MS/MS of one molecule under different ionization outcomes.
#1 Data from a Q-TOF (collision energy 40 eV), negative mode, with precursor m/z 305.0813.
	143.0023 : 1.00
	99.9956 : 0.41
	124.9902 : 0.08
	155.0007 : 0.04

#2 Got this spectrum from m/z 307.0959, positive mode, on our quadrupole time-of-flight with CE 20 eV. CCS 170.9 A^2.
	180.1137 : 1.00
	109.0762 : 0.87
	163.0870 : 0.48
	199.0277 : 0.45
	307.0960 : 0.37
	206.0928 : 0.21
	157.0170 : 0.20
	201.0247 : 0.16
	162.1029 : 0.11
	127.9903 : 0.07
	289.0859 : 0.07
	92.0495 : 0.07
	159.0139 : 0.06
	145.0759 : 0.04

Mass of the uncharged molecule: 306.0886 from 305.0813 as [M-H]-, 306.0886 from 307.0959 as [M+H]+.
{"formula": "C14H15ClN4O2", "fragments": "from the [M-H]- precursor, 155.0007 C6H4ClN2O-; 143.0023 C5H4ClN2O-; 124.9902 C5H2ClN2-; 99.9956 C4H3ClN-", "smiles": "O=C(CCNC(=O)c1cc(Cl)c[nH]1)NCc1ccccn1"}
